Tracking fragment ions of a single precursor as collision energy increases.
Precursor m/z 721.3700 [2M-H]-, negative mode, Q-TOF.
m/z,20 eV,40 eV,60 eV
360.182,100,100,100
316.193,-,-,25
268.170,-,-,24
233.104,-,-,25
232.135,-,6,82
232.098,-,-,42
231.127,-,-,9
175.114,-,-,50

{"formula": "C20H27NO5", "smiles": "O=C(O)CN(C(=O)c1cccc(OC2CCCCC2)c1)C1CCOCC1", "name": "2-{1-[3-(cyclohexyloxy)phenyl]-N-(oxan-4-yl)formamido}acetic acid"}
